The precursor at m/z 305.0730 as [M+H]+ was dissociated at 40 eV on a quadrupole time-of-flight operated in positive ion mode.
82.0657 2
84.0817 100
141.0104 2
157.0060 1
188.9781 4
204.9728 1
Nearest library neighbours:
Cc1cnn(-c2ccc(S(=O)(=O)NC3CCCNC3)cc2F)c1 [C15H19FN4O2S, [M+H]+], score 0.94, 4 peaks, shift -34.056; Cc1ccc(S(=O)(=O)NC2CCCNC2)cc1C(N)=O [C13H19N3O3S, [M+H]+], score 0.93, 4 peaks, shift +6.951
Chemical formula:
C12H17ClN2O3S
Parent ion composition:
C12H18ClN2O3S+
Annotate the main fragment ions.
188.9781 C7H6ClO2S+, 84.0817 C5H10N+
Does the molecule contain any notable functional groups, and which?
methoxy, secondary amine, sulfonamide, benzene ring, piperidine, aryl chloride
Structure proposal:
c1cc(S(=O)(=O)NC2CCCNC2)cc(Cl)c1OC
What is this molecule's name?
3-chloro-4-methoxy-N-(piperidin-3-yl)benzene-1-sulfonamide
